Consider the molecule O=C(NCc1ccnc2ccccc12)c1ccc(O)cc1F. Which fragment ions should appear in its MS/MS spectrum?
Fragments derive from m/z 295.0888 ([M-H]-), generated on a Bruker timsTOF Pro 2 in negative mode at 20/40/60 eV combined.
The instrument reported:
91.019,11 (C6H3O-);105.022,3 (C6H3NO-);110.017,3 (C6H3FO-);111.026,87 (C6H4FO-);146.025,6 (C8H4NO2-);275.084,18 (C17H11N2O2-);295.089,100 (C17H12FN2O2-)
